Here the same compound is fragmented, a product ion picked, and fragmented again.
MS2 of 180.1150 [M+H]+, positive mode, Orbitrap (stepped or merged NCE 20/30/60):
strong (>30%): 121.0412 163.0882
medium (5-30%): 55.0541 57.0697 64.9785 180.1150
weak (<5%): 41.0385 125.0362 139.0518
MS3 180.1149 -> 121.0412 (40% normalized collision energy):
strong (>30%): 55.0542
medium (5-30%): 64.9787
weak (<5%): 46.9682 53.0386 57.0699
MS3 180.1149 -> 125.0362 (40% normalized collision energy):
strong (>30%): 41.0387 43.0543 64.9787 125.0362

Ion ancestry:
C7H19NO2P+ -(C3H9N)-> C4H10O2P+
Elemental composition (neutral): C7H18NO2P
Superclass/class: Organophosphorus compounds
Elucidated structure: CCCCP(=O)(O)CCCN
